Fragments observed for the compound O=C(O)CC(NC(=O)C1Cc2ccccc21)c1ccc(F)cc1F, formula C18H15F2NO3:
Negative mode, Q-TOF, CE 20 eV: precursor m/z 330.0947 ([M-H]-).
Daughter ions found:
Small peaks (<5%): 200.052,267.082,268.078
Mid-size peaks (5-30%): 310.089,330.095
Big peaks (>30%): 137.041,146.061
